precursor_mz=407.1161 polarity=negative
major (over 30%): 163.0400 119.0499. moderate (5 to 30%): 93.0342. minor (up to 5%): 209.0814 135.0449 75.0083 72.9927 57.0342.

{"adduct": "[M-H]-", "formula": "C20H24O7S", "precursor_ion": "C20H23O7S-", "fragments": "163.0400 C9H7O3-; 135.0449 C8H7O2-; 119.0499 C8H7O-; 93.0342 C6H5O-; 75.0083 C2H3O3-", "name": "Tesaglitazar", "smiles": "CCOC(Cc1ccc(OCCc2ccc(OS(C)(=O)=O)cc2)cc1)C(=O)O", "instrument": "Orbitrap ID-X", "collision_energy": "NCE 60"}
